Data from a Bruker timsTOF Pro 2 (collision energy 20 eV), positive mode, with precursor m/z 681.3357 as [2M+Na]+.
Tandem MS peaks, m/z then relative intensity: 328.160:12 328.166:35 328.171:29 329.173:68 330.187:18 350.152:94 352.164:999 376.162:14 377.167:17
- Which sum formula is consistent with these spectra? C18H23N3O3
